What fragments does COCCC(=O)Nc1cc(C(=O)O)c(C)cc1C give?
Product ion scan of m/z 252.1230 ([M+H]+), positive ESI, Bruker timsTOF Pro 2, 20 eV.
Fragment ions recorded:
148.0766 100 [C9H10NO+] | 234.1135 58 [C13H16NO3+] | 166.0870 30 [C9H12NO2+] | 220.0980 20 [C12H14NO3+] | 192.0662 14 [C10H10NO3+] | 120.0817 11 [C8H10N+] | 87.0441 6 [C4H7O2+] | 164.0711 5 [C9H10NO2+].
